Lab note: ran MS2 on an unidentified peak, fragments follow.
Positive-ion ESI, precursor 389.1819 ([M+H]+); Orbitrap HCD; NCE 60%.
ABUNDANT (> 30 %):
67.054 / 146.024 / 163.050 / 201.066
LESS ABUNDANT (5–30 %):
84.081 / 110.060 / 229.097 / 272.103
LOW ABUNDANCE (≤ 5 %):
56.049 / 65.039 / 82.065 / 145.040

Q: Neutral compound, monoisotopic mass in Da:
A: 388.1747
Q: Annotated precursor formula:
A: C19H25N4O5+
Q: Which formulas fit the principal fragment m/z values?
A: 201.066 C11H9N2O2+, 163.050 C8H7N2O2+, 146.024 C8H4NO2+, 84.081 C5H10N+, 67.054 C5H7+
Q: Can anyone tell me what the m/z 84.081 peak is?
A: C5H10N+
Q: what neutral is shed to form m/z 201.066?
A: C8H16N2O3
Q: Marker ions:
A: 84.081 = tetrahydropyridinium (piperidine type)
Q: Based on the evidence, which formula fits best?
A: C19H24N4O5
Q: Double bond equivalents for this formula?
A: 10
Q: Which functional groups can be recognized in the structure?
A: ester; urea; benzene ring; piperidine; pyrimidine
Q: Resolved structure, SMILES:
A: C1CN(C(=O)NC(C)C(=O)OCC)CCC1n1c(=O)[nH]c2ccccc2c1=O
